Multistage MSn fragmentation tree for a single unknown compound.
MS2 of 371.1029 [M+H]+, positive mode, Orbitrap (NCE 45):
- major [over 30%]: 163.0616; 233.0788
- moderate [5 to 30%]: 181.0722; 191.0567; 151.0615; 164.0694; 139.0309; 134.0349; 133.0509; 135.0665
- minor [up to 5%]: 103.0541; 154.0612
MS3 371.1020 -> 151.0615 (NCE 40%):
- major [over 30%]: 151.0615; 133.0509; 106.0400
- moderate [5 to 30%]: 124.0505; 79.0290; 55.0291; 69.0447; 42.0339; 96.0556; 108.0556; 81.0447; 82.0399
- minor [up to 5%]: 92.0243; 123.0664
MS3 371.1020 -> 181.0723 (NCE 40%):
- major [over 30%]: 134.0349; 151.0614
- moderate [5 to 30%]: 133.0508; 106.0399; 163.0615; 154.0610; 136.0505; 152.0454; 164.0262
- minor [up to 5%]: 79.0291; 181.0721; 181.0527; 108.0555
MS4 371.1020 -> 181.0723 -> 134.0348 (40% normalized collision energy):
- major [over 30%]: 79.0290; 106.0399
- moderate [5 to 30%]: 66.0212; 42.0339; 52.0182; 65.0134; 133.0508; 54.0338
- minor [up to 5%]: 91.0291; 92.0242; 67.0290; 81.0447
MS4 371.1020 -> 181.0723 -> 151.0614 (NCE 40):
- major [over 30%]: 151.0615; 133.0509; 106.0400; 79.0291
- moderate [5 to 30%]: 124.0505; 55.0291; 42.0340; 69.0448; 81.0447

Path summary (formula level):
C17H16ClN6O2+ -(C11H9ClN2O)-> C6H7N4O+
FORMULA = C17H15ClN6O2
SMILES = Cn1cnc2ncn(Cc3nc(CCc4ccc(Cl)cc4)no3)c(=O)c21
